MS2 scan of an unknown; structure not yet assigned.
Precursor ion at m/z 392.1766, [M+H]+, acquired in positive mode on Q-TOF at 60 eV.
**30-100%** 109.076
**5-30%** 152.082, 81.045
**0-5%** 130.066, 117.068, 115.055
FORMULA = C18H25N5O3S
SMILES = N(C)(C)S(=O)(=O)c1cccc2c1CCN(C(=O)NCc1nccn1CC)C2
